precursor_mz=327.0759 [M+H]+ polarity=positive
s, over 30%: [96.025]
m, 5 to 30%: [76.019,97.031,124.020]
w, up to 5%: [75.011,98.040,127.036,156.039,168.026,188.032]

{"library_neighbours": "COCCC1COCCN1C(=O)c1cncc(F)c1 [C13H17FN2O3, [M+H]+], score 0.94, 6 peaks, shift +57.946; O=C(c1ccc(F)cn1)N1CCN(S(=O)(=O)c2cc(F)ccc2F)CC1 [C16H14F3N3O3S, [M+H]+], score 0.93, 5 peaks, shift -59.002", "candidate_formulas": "C15H10F4N2O2 (+2.4 ppm), C10H19N2O6PS (-4.7 ppm), C19H15ClO3 (-7.2 ppm), C9H15ClF4N2O4 (+9.1 ppm); 93 CHNOPSFCl formulas within 10 ppm", "formula": "C15H10F4N2O2", "fragments": "127.036 C7H5F2+, 124.020 C6H3FNO+", "rdbe": "10", "groups": "amide; benzene ring; pyridine; trifluoromethyl; aryl fluoride", "name": "4-(5-fluoropyridine-3-carbonyl)-6-(trifluoromethyl)-3,4-dihydro-2H-1,4-benzoxazine", "smiles": "O=C(c1cncc(F)c1)N1CCOc2ccc(C(F)(F)F)cc21", "instrument": "Bruker timsTOF Pro 2", "collision_energy": "60 eV", "ccs": "167.7"}
